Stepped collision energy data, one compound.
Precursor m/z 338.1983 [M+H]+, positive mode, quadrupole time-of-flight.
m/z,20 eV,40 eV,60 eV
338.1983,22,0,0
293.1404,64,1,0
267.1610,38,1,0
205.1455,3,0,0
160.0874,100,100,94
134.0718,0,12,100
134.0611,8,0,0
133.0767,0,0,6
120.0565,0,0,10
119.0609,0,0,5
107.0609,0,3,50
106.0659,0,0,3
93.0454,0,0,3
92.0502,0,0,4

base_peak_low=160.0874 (C9H10N3+); base_peak_high=134.0718 (C7H8N3+)
Molecular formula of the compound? C19H23N5O
Which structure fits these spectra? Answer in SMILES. CCNC(=O)c1ccc(NCc2cn3c(C)cc(C)nc3n2)c(C)c1
